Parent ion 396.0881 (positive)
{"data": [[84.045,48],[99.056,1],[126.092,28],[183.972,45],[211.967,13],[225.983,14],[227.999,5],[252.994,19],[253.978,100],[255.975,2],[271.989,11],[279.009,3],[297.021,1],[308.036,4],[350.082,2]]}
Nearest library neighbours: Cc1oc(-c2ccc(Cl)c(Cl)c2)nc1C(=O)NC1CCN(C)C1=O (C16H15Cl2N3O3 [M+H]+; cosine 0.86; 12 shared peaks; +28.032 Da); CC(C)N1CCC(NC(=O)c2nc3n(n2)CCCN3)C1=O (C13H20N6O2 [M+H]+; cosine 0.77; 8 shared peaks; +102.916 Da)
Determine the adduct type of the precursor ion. [M+H]+
What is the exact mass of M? 395.0803
Identify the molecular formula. C18H19Cl2N3O3
What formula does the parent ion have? C18H20Cl2N3O3+
Structure, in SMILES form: Cc1oc(-c2ccc(Cl)c(Cl)c2)nc1C(=O)NC1CCN(C(C)C)C1=O
Identify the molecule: 2-(3,4-dichlorophenyl)-5-methyl-N-[2-oxo-1-(propan-2-yl)pyrrolidin-3-yl]-1,3-oxazole-4-carboxamide
Instrument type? Bruker timsTOF Pro 2
Energy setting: 40 eV
CCS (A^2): 199.4
